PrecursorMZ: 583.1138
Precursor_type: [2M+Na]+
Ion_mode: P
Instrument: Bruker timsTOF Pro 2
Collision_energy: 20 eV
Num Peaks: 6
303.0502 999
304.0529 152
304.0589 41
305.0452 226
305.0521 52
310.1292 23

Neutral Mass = 280.0615
Formula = C13H13ClN2O3
